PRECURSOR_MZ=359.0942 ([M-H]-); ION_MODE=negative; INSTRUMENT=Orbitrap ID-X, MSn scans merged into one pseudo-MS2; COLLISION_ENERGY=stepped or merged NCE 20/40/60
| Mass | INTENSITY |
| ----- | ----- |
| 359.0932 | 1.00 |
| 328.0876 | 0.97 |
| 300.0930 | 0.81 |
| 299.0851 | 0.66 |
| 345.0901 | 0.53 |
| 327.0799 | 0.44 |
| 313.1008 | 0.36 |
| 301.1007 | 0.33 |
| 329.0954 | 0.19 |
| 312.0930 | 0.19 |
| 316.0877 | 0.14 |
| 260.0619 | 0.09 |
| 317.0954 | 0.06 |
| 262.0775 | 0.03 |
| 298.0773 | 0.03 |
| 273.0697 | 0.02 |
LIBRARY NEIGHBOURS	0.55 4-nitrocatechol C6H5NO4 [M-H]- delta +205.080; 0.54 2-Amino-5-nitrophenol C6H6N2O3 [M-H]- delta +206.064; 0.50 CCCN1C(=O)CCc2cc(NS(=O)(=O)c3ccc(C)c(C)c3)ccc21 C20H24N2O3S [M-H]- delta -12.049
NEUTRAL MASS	360.1023
CANDIDATE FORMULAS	C15H13F5N4O (+1.5 ppm), C20H13FN4O2 (-2.2 ppm), C21H17N2O2P (-3.6 ppm), C19H20O5S (-4.6 ppm); 60 CHNOPSFCl formulas within 5 ppm
FORMULA	C20H13FN4O2
PRECURSOR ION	C20H12FN4O2-
FRAGMENTS	329.0954 C20H12FN3O-; 328.0876 C20H11FN3O-; 327.0799 C20H10FN3O-; 313.1008 C20H12FN3-; 312.0930 C20H11FN3-
CLASS	Imidazoles
GROUPS	nitro; benzene ring; pyridine; imidazole; aryl fluoride
SMILES	c1(-c2ccncc2)[nH]c(-c2ccc([N+](=O)[O-])cc2)nc1-c1ccc(F)cc1
